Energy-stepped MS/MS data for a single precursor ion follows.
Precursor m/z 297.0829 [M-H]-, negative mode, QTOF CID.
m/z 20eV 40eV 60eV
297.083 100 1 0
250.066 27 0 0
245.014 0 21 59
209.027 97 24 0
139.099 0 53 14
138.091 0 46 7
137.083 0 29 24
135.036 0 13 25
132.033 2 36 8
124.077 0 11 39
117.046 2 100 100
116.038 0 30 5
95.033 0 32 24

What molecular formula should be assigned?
C12H15FN4O2S
Best-matching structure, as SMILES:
CC(C)c1nc(NS(=O)(=O)c2ccccc2F)n(C)n1
